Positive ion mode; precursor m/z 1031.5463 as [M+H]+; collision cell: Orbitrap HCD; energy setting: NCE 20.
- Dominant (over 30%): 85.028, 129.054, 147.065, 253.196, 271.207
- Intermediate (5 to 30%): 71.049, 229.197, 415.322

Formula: C51H82O21
Name: Pseudoprotodioscin
Smiles: CC1=C(CCC(C)COC2OC(CO)C(O)C(O)C2O)OC2CC3C4CC=C5CC(OC6OC(CO)C(OC7OC(C)C(O)C(O)C7O)C(O)C6OC6OC(C)C(O)C(O)C6O)CCC5(C)C4CCC3(C)C12
Reported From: Smilax china, Dioscorea panthaica, among others
